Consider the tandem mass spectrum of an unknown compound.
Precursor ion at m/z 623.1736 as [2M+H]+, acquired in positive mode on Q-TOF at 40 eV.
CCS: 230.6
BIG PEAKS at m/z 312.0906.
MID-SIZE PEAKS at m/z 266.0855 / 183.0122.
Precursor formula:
C28H35N2O10S2+
Fragment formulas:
312.0906 C14H18NO5S+; 266.0855 C13H16NO3S+; 183.0122 C8H7O3S+
Fragment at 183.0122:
C8H7O3S+
What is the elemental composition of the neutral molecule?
C14H17NO5S
Compound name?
1-(4-methanesulfonylbenzoyl)-3-methylpyrrolidine-3-carboxylic acid
SMILES:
CC1(C(=O)O)CCN(C(=O)c2ccc(S(C)(=O)=O)cc2)C1
